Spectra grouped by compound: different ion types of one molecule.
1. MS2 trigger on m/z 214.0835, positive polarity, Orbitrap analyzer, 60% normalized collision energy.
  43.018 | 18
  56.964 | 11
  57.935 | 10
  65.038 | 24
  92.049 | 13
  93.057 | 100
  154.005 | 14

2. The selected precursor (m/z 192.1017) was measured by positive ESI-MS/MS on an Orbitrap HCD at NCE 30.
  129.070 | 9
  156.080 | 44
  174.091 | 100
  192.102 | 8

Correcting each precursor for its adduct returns 191.0943 from 214.0835 as [M+Na]+, 191.0944 from 192.1017 as [M+H]+.
Candidate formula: C11H13NO2
Fragment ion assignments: from the [M+Na]+ precursor, 93.057 C6H7N+, 92.049 C6H6N+
Resolved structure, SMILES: O=C(O)c1ccccc1N1CCCC1
